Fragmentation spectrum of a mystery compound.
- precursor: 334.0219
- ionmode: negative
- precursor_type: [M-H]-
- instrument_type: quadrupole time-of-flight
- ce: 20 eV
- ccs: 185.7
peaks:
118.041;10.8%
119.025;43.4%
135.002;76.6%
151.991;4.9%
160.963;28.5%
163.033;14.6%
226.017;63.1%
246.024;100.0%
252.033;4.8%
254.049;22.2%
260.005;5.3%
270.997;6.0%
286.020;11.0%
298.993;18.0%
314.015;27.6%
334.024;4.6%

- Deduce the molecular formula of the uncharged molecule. C15H11ClFN3OS
- Elucidated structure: CC(Sc1cc(C#N)ccn1)C(=O)Nc1cc(Cl)ccc1F
- Name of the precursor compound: N-(5-chloro-2-fluorophenyl)-2-[(4-cyanopyridin-2-yl)sulfanyl]propanamide
